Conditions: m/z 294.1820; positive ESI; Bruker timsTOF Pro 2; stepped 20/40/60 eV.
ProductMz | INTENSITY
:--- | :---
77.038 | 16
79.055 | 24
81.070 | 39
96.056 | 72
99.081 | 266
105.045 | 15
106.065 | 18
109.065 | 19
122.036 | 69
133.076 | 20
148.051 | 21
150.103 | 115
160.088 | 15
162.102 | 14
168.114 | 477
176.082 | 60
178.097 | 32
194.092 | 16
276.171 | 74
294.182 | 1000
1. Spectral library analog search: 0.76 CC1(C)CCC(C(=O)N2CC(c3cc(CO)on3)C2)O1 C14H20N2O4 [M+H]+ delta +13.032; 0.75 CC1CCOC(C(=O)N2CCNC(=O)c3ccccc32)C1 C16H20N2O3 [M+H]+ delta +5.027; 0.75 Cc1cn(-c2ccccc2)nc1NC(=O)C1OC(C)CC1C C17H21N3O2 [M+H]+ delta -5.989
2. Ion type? [M+H]+
3. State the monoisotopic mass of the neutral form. 293.1739
4. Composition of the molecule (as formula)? C15H23N3O3
5. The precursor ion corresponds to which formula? C15H24N3O3+
6. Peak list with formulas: 168.114 C8H14N3O+, 150.103 C8H12N3+, 99.081 C6H11O+
7. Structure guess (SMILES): CC1CC(C)C(C(=O)Nc2cc(C3CCCOC3)[nH]n2)O1
8. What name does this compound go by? 3,5-dimethyl-N-[5-(oxan-3-yl)-1H-pyrazol-3-yl]oxolane-2-carboxamide
